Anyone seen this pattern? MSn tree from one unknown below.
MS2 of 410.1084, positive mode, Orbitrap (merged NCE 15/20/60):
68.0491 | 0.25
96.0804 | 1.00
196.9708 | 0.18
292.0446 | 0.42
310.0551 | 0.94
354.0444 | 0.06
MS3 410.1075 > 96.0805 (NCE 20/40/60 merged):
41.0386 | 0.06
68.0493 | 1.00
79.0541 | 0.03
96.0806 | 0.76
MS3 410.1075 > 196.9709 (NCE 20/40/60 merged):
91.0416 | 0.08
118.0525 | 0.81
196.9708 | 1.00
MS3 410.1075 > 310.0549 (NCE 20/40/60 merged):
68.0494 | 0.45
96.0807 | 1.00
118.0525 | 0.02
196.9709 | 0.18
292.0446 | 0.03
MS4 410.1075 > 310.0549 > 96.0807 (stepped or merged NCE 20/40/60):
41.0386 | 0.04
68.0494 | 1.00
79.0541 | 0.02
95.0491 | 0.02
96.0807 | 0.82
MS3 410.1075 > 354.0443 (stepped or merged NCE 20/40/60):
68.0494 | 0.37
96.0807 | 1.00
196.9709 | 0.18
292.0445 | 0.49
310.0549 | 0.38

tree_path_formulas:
C18H25BrN3O3+ -(C12H15BrN2O3)-> C6H10N+
C18H25BrN3O3+ -(C11H19NO3)-> C7H6BrN2+
C18H25BrN3O3+ -(C5H8O2)-> C13H17BrN3O+ -(C7H7BrN2O)-> C6H10N+
C18H25BrN3O3+ -(C4H8)-> C14H17BrN3O3+
1. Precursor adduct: [M+H]+
2. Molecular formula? C18H24BrN3O3
3. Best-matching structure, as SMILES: CC(C)(C)OC(=O)N1C2CCC(C2)C1C(=O)Nc1ccc(Br)cc1N
